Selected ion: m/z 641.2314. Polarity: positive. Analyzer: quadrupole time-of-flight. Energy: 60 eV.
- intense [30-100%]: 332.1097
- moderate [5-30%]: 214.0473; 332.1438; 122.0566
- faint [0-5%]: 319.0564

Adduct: [2M+Na]+
Formula: C15H19NO6
Fragments: 332.1097 C15H19NNaO6+, 214.0473 C10H9NNaO3+, 122.0566 C5H9NNaO+
Groups: carboxylic acid; amide; methoxy; benzene ring
Smiles: COc1cc(C(=O)NCC(C)(C)C(=O)O)cc2c1OCCO2
